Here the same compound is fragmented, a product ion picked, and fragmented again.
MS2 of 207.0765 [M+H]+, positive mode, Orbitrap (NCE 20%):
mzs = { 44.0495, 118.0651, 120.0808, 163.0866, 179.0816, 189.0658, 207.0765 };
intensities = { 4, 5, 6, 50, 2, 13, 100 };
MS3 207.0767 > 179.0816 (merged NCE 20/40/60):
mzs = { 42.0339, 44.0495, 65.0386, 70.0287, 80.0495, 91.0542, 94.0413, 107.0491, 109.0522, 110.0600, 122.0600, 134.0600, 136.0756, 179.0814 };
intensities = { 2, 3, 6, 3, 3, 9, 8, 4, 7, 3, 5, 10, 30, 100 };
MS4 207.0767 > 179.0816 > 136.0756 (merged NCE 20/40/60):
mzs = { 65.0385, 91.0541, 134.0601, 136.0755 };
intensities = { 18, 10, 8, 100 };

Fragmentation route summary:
C10H11N2O3+ -(CO)-> C9H11N2O2+ -(CHNO)-> C8H10NO+
Predicted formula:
C10H10N2O3
SMILES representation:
O=C(O)c1ccc(N2CCNC2=O)cc1
